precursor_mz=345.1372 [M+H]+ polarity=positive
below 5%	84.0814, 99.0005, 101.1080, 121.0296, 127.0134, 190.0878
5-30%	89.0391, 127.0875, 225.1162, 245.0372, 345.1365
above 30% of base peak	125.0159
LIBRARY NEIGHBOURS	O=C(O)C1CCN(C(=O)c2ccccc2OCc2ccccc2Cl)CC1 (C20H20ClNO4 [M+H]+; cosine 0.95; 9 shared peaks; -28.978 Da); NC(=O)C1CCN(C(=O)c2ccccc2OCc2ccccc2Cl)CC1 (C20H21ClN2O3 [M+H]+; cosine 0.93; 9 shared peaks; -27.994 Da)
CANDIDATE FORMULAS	C11H23Cl2FN6O (+1.4 ppm), C16H24O6S (+1.6 ppm), C19H21ClN2O2 (+2.2 ppm); 72 CHNOPSFCl formulas within 10 ppm
FORMULA	C19H21ClN2O2
PRECURSOR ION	C19H22ClN2O2+
SMILES	NCC1CCN(C(=O)c2ccccc2OCc2ccccc2Cl)C1
INSTRUMENT	Bruker timsTOF Pro 2
COLLISION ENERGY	20/40/60 eV combined
CCS	173.0
